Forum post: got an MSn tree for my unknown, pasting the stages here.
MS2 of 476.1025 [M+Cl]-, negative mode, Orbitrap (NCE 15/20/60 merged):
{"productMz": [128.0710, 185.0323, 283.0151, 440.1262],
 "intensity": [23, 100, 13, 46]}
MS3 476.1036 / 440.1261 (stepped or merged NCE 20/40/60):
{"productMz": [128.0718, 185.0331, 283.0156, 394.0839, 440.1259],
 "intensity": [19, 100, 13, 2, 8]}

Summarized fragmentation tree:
C20H22ClF3N3O3S-, minus ClH gives C20H21F3N3O3S-
FORMULA: C20H22F3N3O3S
SMILES: CCOC(=O)C1CCN(C(=O)Cc2csc(Nc3cccc(C(F)(F)F)c3)n2)CC1
